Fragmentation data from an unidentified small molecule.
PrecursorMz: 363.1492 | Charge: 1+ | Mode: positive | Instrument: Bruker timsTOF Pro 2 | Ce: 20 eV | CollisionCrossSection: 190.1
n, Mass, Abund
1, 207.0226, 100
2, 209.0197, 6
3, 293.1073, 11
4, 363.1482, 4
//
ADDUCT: [M+H]+
PRECURSOR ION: C17H23N4O3S+
FORMULA: C17H22N4O3S
RDBE: 9
GROUPS: amide; piperazine; thiophene; pyrimidine
SMILES: O=C(C(C)C)N1CCN(C(=O)c2sc3ncn(C)c(=O)c3c2C)CC1
NAME: 3,5-dimethyl-6-[4-(2-methylpropanoyl)piperazine-1-carbonyl]-3H,4H-thieno[2,3-d]pyrimidin-4-one
